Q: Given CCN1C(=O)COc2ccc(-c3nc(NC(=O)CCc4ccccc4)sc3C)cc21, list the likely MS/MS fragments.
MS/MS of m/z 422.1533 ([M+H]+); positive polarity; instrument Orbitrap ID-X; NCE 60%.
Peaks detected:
290.0966=100|263.0852=2|262.0651=27|248.0750=6|234.0701=2|233.0519=5|231.1134=3|220.0435=3|217.0431=3|215.0943=2|105.0696=12|91.0540=3
